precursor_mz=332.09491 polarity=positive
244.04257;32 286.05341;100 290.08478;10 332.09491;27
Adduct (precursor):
[M+H]+
Candidate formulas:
C12H15ClF5N3 (+0.5 ppm), C17H17NO4S (-0.6 ppm), C12H18ClN5O2S (+2.0 ppm), C14H15F2NO6 (+2.7 ppm), C12H17F4NO3S (+3.3 ppm); 35 CHNOPSFCl formulas within 5 ppm
Which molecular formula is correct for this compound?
C17H17NO4S
Label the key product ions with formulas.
290.08478 C15H16NO3S+; 286.05341 C15H12NO3S+; 244.04257 C13H10NO2S+
Losses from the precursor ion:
C2H2O (ketene) to 290.08478, C2H6O (ethanol) to 286.05341
Functional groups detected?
ester, amide, ketone, benzene ring, thiophene
Compound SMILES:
CCOC(=O)c1c(NC(C)=O)sc(C(C)=O)c1-c1ccccc1
Structure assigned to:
ethyl 5-acetyl-2-(acetylamino)-4-phenylthiophene-3-carboxylate
Instrument:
Orbitrap ID-X
Energy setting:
NCE 15
